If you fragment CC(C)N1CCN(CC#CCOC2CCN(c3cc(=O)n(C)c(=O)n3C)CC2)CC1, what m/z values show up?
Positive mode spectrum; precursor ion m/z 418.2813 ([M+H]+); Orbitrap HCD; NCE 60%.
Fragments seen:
44.0495=0.174 [C2H6N+]  56.0496=0.393 [C3H6N+]  70.0652=0.666 [C4H8N+]  72.0809=0.565 [C4H10N+]  84.0683=0.220 [C4H8N2+]  84.0809=0.441 [C5H10N+]  85.0763=0.213 [C4H9N2+]  86.0966=0.463 [C5H12N+]  98.0965=0.465 [C6H12N+]  99.0918=1.000 [C5H11N2+]  108.0811=0.168 [C7H10N+]  113.1076=0.456 [C6H13N2+]  126.1157=0.210 [C7H14N2+]  141.1391=0.743 [C8H17N2+]  148.1129=0.179 [C10H14N+]  165.1027=0.210 [C9H13N2O+]
